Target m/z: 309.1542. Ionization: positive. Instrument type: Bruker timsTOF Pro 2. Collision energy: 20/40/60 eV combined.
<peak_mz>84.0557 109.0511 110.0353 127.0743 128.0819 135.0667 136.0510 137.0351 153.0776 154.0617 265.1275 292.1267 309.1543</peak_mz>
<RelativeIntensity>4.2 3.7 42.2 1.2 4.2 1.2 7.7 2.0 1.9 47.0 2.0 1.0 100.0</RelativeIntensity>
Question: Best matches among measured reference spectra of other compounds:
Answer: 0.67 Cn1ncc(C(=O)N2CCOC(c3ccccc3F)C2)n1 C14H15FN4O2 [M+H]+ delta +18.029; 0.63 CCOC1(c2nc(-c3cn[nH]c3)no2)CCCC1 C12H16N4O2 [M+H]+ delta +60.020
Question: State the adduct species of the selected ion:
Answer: [M+H]+
Question: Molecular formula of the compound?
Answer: C12H19F3N4O2
Question: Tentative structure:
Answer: CC(C)(C)C(NC(=O)c1cnn(CCO)c1N)C(F)(F)F
Question: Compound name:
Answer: 5-amino-1-(2-hydroxyethyl)-N-(1,1,1-trifluoro-3,3-dimethylbutan-2-yl)-1H-pyrazole-4-carboxamide
